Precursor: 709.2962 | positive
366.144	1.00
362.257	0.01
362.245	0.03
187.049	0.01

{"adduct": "[2M+Na]+", "neutral_mass": "343.1532", "formula": "C18H21N3O4", "fragments": "366.144 C18H21N3NaO4+", "groups": "carboxylic acid; amide; benzene ring; piperidine", "smiles": "Cc1nc(-c2cccc(C(=O)N3CCCC(CCC(=O)O)C3)c2)no1", "name": "3-{1-[3-(5-methyl-1,2,4-oxadiazol-3-yl)benzoyl]piperidin-3-yl}propanoic acid", "instrument": "Bruker timsTOF Pro 2", "collision_energy": "60 eV", "ccs": "255.2"}
